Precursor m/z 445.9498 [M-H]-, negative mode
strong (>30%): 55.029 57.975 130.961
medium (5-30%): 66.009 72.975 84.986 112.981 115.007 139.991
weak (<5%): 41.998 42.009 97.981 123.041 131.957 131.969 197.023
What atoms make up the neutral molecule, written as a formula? C13H11Cl2N7OS3. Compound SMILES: Cn1nnnc1SCC(=O)Nc1nnc(SCc2ccc(Cl)c(Cl)c2)s1. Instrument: Orbitrap ID-X. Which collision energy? NCE 60.
